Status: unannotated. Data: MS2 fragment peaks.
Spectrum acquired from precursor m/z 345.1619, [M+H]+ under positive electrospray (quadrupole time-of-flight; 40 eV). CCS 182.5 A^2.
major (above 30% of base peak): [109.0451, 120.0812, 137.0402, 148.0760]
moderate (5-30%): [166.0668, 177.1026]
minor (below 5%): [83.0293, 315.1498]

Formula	C19H21FN2O3
Smiles	CNC(=O)c1ccc(CN(C)Cc2cc(F)cc3c2OCOC3)cc1
